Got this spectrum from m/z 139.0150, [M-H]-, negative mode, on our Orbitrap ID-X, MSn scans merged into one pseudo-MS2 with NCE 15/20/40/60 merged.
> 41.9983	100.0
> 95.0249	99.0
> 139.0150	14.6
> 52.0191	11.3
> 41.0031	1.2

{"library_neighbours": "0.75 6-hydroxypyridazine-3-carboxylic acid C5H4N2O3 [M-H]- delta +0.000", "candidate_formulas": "C5H4N2O3 (+0.6 ppm), C3H6F2N2S (+2.1 ppm)", "formula": "C5H4N2O3", "diagnostic_ions": "41.9983 = cyanate", "groups": "carboxylic acid", "smiles": "O=C(O)c1cn[nH]c(=O)c1"}
